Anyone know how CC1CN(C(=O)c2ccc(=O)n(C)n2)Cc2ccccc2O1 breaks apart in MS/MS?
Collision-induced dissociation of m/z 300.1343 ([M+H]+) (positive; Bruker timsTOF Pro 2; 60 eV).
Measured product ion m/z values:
peak  mass  Height  Ion
1  77.039  100  C6H5+
2  107.049  66  C7H7O+
3  79.054  46  C6H7+
4  105.070  43  C8H9+
5  137.035  37  C6H5N2O2+
6  95.013  24  C5H3O2+
7  109.040  23  C5H5N2O+
8  109.029  16
9  94.005  16
10  91.055  13  C7H7+
11  142.023  10
12  103.055  9  C8H7+
13  119.086  8  C9H11+
14  80.013  7  C4H2NO+
15  111.056  7  C5H7N2O+
16  117.071  6  C9H9+
CCS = 170.0
